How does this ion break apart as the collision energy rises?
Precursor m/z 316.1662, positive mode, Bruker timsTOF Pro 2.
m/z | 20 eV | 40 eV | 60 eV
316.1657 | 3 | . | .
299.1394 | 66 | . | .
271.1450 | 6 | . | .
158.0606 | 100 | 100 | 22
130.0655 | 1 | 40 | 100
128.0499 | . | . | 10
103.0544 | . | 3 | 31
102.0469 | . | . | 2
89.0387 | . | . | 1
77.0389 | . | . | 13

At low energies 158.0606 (C10H8NO+) dominates the spectrum; 130.0655 (C9H8N+) does so at high energies.
adduct	[M+H]+
fragments	299.1394 C17H19N2O3+; 158.0606 C10H8NO+; 130.0655 C9H8N+; 77.0389 C6H5+
formula	C17H21N3O3
smiles	Cn1ccc2c(C(=O)NCC3(C(N)=O)CCOCC3)cccc21
